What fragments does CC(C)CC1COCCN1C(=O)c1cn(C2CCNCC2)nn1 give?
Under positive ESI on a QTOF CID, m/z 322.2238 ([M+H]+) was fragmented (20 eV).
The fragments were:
	322.2243 -> 341 = C16H28N5O2+
	251.1757 -> 81
	240.1784 -> 30
	240.1525 -> 36
	239.1622 -> 403
	213.1598 -> 154
	211.1446 -> 178
	196.1336 -> 47
	184.1335 -> 38
	182.1177 -> 54
	153.1025 -> 31
	151.0868 -> 120
	144.1386 -> 280 = C8H18NO+
	84.0812 -> 1000 = C5H10N+
	82.0656 -> 233 = C5H8N+
CCS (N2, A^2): 183.4
